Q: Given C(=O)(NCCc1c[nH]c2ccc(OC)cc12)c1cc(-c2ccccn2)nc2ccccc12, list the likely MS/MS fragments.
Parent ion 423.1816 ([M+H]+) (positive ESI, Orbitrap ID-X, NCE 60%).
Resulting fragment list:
250.097 218 C15H12N3O+
233.071 67 C15H9N2O+
207.091 62 C14H11N2+
206.084 159 C14H10N2+
205.076 999 C14H9N2+
174.091 395 C11H12NO+
159.067 348
143.073 63 C10H9N+
